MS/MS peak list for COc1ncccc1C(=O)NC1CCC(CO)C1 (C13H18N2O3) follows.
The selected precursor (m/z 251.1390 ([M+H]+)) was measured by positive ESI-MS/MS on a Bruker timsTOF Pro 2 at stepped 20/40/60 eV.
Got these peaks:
strong (>30%): 136.0404
medium (5-30%): 78.0343 98.0970 153.0670 251.1399
weak (<5%): 79.0548 80.0504 81.0704 106.0293 108.0451 233.1297
CCS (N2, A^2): 155.5
